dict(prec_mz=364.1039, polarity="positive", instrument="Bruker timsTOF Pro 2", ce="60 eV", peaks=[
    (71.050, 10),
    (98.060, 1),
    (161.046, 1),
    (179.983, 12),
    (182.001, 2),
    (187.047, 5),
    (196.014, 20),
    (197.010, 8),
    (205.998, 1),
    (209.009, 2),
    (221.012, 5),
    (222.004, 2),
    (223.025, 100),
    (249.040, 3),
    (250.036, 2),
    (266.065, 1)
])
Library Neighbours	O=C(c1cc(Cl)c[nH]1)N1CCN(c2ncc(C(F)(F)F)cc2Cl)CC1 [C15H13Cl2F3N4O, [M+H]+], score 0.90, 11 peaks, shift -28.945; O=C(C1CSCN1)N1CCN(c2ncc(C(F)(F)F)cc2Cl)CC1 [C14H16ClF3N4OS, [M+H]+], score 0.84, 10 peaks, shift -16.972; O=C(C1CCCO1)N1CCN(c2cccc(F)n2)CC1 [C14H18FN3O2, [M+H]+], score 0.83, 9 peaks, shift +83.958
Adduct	[M+H]+
Formula	C15H17ClF3N3O2
Fragments	223.025 C8H7ClF3N2+, 179.983 C6H2ClF3N+, 71.050 C4H7O+
Groups	amide; pyridine; piperazine; trifluoromethyl; aryl chloride
Smiles	C(F)(F)(F)c1cnc(N2CCN(C(=O)C3CCCO3)CC2)c(Cl)c1
